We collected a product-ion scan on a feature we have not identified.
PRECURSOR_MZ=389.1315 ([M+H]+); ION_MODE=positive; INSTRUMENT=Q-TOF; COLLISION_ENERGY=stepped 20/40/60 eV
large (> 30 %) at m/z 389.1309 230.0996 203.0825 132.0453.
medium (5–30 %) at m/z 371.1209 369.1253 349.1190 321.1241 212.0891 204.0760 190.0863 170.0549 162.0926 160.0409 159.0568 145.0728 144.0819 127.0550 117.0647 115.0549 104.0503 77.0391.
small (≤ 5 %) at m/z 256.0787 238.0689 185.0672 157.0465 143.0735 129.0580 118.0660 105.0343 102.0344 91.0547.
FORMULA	C20H18F2N2O4
NAME	2-(1,2-benzoxazol-3-yl)-1-{2-[3-(difluoromethoxy)phenyl]morpholin-4-yl}ethan-1-one
SMILES	c1(C2CN(C(=O)Cc3noc4ccccc34)CCO2)cccc(OC(F)F)c1
